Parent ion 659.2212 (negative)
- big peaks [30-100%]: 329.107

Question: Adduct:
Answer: [2M-H]-
Question: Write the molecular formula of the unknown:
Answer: C15H20ClFN2O3
Question: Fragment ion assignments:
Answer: 329.107 C15H19ClFN2O3-
Question: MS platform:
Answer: Bruker timsTOF Pro 2
Question: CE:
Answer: stepped 20/40/60 eV
Question: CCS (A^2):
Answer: 245.3
